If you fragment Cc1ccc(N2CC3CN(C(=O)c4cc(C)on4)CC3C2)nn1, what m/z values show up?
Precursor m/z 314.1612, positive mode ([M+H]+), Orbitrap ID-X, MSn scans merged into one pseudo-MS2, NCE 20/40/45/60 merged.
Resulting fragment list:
strong (>30%): 160.0868 205.1448 314.1609
medium (5-30%): 91.0541 95.0602 122.0711 160.1119 162.1025 231.1240
weak (<5%): 44.0495 53.0386 66.0338 80.0493 110.0712 136.0868 138.1024
